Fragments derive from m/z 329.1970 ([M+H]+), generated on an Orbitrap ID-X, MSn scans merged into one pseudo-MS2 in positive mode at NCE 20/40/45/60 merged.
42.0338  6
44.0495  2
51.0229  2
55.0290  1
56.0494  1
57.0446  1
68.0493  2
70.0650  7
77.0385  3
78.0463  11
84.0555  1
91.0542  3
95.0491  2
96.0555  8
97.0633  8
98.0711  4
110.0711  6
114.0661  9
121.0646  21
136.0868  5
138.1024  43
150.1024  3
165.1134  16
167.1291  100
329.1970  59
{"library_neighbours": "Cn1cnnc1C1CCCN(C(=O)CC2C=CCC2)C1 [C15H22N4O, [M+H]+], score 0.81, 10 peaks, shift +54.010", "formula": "C18H24N4O2", "groups": "amide, methoxy, benzene ring, piperidine", "smiles": "COc1ccc(CCC(=O)N2CCCC(c3n[nH]c(C)n3)C2)cc1", "name": "3-(4-METHOXYPHENYL)-1-[3-(5-METHYL-4H-1,2,4-TRIAZOL-3-YL)PIPERIDIN-1-YL]PROPAN-1-ONE"}
